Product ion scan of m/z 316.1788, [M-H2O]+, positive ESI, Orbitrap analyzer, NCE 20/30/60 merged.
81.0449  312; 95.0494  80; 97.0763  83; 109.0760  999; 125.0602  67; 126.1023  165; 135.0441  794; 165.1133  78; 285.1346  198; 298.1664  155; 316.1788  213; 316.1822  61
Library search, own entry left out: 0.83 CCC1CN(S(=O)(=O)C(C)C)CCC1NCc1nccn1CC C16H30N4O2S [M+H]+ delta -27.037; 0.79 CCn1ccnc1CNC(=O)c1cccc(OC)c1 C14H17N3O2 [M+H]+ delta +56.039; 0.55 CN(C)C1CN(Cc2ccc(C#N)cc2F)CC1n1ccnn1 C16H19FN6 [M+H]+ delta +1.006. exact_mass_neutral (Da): 334.1893. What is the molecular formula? C18H26N2O4. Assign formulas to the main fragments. 298.1664 C18H22N2O2+, 285.1346 C17H19NO3+, 135.0441 C8H7O2+, 125.0602 C7H9O2+, 95.0494 C6H7O+. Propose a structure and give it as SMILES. COc1ccc(C)cc1NC(=O)C(=O)NCC(O)C1CCCCC1.
